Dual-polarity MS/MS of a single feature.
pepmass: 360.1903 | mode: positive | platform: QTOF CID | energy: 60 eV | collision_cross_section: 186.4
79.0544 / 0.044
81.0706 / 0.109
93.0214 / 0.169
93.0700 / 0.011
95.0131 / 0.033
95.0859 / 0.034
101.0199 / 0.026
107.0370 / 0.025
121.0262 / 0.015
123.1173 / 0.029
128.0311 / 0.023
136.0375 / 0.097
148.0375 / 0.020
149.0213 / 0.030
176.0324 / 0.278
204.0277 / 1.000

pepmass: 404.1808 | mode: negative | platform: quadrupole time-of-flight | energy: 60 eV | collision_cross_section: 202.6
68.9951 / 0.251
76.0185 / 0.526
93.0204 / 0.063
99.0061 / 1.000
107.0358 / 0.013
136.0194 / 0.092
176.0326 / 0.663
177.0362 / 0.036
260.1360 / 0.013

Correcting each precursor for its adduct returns 359.1830 from 360.1903 as [M+H]+; 359.1826 from 404.1808 as [M+HCOO]-.
{"formula": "C17H24F3N3O2", "fragments": "from the [M+HCOO]- precursor, 176.0326 C7H5F3NO-; 99.0061 C2H2F3O-; 76.0185 C5H2N-; 68.9951 CF3-", "smiles": "N1C(C)(C)CC(NC(=O)c2ccc(OCC(F)(F)F)nc2)CC1(C)C"}
